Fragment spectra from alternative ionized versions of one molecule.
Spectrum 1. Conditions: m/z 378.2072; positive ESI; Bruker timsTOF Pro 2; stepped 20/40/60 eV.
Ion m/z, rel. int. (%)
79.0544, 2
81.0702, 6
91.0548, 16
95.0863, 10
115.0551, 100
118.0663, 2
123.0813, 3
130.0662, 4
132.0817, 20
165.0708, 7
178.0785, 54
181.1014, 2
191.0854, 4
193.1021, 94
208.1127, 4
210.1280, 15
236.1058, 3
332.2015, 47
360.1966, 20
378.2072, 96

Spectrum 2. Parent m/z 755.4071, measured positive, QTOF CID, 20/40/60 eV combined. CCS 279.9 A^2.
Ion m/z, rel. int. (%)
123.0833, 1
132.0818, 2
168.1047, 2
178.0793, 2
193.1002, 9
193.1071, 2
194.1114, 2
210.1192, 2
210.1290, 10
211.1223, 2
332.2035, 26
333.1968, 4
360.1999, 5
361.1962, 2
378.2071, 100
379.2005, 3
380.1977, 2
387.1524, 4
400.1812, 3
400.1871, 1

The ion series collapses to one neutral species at 377.1999 from 378.2072 as [M+H]+; 377.1999 from 755.4071 as [2M+H]+.
{"formula": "C24H27NO3", "fragments": "from the [M+H]+ precursor, 332.2015 C23H26NO+; 193.1021 C15H13+; 178.0785 C14H10+; 132.0817 C9H10N+; 115.0551 C9H7+", "smiles": "c1ccc(C2Cc3ccccc3CN2C(=O)CC2CCC(C(=O)O)CC2)cc1"}
